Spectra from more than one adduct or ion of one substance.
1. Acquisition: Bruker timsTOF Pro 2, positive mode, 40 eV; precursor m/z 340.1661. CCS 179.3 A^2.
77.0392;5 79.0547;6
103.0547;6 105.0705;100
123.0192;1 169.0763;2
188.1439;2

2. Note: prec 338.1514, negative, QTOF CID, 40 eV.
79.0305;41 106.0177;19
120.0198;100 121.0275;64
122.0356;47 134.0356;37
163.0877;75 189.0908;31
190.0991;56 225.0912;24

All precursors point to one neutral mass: 339.1588 from 340.1661 as [M+H]+, 339.1587 from 338.1514 as [M-H]-.
Q: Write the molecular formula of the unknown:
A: C19H21N3O3
Q: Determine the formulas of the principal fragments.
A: from the [M+H]+ precursor, 105.0705 C8H9+, 103.0547 C8H7+, 79.0547 C6H7+, 77.0392 C6H5+
Q: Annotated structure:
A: O=C(O)c1cnc(C(=O)N(CCc2ccccc2)C2CCCC2)cn1
